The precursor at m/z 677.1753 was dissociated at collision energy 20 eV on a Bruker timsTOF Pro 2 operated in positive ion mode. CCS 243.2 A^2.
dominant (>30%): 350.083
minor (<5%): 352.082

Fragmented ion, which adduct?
[2M+Na]+
What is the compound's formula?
C18H17NO3S
Degree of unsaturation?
11
